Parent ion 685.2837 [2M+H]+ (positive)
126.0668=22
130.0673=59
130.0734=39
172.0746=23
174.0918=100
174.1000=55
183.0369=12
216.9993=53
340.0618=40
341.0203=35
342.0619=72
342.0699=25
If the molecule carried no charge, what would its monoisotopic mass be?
342.1380
Anyone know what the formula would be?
C19H19FN2O3
Proposed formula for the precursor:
C38H39F2N4O6+
Q: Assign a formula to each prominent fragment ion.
174.0918 C11H12NO+, 172.0746 C11H10NO+
What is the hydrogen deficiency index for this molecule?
11
Top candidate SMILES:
CC(=O)N1CC(CCC(=O)Nc2cccc(O)c2F)c2ccccc21
Instrument:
Bruker timsTOF Pro 2
CE:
60 eV
Collision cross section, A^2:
238.0
